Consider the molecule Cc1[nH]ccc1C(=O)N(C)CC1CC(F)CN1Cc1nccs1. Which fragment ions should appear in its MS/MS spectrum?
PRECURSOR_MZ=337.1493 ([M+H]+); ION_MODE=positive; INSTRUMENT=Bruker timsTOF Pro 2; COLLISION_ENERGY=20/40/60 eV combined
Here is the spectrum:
80.0495 6
86.0060 2
94.0656 2
98.0063 12
102.0717 3
108.0449 100
112.0221 3
114.0719 5
145.1141 4
199.0707 33
230.1128 51
232.1099 3
337.1502 33
